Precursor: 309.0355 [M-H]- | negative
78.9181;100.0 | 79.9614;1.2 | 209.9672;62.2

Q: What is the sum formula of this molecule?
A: C12H15BrN4O
Q: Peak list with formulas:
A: 209.9672 C7H5BrN3-, 78.9181 Br-
Q: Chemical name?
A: N-(6-bromo-1-ethyl-1H-1,3-benzodiazol-2-yl)-2-(methylamino)acetamide
Q: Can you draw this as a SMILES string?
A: c12cc(Br)ccc1nc(NC(=O)CNC)n2CC
Q: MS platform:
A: Bruker timsTOF Pro 2
Q: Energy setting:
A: 60 eV
Q: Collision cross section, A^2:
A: 164.7
